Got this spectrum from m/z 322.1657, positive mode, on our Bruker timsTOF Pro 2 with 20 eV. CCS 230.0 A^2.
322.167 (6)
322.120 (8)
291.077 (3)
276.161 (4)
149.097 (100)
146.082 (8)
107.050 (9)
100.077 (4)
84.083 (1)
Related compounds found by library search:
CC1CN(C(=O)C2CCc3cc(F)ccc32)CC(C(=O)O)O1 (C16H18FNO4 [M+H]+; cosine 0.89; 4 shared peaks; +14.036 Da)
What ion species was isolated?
[M+H]+
How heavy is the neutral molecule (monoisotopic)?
321.1576
Candidate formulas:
C18H19N5O (-1.7 ppm), C17H23NO5 (+2.5 ppm), C12H24ClF4N3 (-3.3 ppm), C10H20FN7O4 (+7.3 ppm); 24 CHNOPSFCl formulas within 10 ppm
Formula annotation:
C17H23NO5
Best-matching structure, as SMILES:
CC(C)(Cc1ccc(O)cc1)C(=O)N1CCOC(C)(C(=O)O)C1
